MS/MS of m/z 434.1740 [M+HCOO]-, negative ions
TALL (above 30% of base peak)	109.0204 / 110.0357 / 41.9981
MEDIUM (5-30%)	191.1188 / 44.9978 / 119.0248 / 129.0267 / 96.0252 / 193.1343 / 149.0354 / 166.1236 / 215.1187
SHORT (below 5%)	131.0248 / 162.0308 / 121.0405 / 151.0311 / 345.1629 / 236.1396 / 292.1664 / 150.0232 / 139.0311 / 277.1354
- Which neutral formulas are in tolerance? C17H25F2N3O5 (-1.1 ppm), C15H28ClN7OS (-1.7 ppm), C10H22F3N9O4 (+2.9 ppm), C18H29F2N3S2 (-3.3 ppm); 44 CHNOPSFCl formulas within 5 ppm
- What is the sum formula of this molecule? C17H25F2N3O5
- What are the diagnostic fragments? 41.9981 = cyanate
- Molecular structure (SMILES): OC1C(CO)OC(n2ccc(NC(=O)C(CCC)CCC)nc2=O)C1(F)F
- Instrument: Orbitrap ID-X
- Energy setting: NCE 60%
